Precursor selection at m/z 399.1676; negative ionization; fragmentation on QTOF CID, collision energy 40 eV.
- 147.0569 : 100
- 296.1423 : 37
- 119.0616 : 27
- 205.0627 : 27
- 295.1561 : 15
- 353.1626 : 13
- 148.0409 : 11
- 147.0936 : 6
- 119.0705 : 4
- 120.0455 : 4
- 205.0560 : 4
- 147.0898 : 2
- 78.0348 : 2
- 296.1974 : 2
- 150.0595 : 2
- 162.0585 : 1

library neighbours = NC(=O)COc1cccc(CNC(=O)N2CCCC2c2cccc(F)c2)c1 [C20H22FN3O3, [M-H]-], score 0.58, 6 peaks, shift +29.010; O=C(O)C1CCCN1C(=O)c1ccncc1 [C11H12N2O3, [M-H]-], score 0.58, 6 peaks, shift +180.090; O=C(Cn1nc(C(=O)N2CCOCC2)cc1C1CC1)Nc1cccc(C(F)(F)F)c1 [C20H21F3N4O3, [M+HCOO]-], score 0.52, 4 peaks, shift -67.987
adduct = [M+HCOO]-
neutral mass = 354.1692
candidate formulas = C19H22N4O3 (+0.6 ppm), C18H27ClN2O3 (-4.6 ppm), C15H30O7S (-5.2 ppm), C11H27ClN8OS (-6.5 ppm), C17H32Cl2O3 (-9.7 ppm); 53 CHNOPSFCl formulas within 10 ppm
formula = C19H22N4O3
fragments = 296.1423 C17H18N3O2-; 295.1561 C17H19N4O-; 205.0627 C10H9N2O3-; 147.0569 C8H7N2O-; 119.0616 C7H7N2-
smiles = NC(=O)COc1cccc(CNC(=O)N2CCCC2c2cccnc2)c1
